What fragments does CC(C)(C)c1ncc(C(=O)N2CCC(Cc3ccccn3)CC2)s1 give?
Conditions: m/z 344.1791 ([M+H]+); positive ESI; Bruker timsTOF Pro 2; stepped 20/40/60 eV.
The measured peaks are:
strong (>30%): 344.1796 168.0481 140.0532 83.9907
medium (5-30%): 203.1183
weak (<5%): 160.1125
